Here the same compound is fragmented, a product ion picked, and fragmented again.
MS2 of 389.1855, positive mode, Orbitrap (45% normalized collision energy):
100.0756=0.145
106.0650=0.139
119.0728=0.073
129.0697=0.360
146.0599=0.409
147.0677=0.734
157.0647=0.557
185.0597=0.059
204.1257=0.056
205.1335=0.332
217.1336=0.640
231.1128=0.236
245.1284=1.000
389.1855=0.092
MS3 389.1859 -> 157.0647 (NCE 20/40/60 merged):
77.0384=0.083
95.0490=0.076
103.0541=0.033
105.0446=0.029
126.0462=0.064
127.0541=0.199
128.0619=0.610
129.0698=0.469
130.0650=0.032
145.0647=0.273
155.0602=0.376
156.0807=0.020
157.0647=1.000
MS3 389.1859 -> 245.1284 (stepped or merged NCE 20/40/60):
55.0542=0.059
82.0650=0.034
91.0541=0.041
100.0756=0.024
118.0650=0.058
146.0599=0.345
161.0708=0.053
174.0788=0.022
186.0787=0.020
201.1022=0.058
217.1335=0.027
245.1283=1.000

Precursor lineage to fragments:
C24H25N2O3+ -(C13H16N2O2)-> C11H9O+
C24H25N2O3+ -(C10H8O)-> C14H17N2O2+
1. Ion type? [M+H]+
2. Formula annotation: C24H24N2O3
3. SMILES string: Cc1cc(NC(=O)COc2ccc3ccccc3c2)ccc1N1CCCCC1=O
